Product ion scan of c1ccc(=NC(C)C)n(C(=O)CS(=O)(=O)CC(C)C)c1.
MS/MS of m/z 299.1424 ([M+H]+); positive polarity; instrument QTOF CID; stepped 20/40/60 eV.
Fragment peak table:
+++, > 30 %: 78.034; 94.053; 95.061; 135.056; 137.108; 257.096
++, 5–30 %: 67.042; 107.061; 121.040; 135.092; 162.059; 177.103; 259.093; 299.143
+, ≤ 5 %: 119.061; 204.106
